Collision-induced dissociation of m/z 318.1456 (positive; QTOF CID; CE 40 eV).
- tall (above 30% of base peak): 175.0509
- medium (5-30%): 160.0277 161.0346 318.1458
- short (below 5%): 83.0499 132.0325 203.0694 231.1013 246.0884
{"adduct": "[M+H]+", "formula": "C16H19N3O4", "groups": "amide; methoxy; pyridine; morpholine; pyrazole", "smiles": "COc1cccn2ncc(C(=O)N3CCOCC34CCOC4)c12", "name": "6-{4-methoxypyrazolo[1,5-a]pyridine-3-carbonyl}-2,9-dioxa-6-azaspiro[4.5]decane"}
